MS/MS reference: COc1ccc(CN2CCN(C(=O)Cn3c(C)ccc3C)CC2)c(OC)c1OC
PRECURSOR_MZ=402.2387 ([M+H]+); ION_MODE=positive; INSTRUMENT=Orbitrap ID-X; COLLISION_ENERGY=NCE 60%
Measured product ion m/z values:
181.0860   10 "C10H13O3+";
166.0625   100 "C9H10O3+";
165.0548   5 "C9H9O3+";
151.0390   6 "C8H7O3+";
136.0519   23 "C8H8O2+";
135.0441   3 "C8H7O2+";
123.0804   3 "C8H11O+";
91.0541   7 "C7H7+"
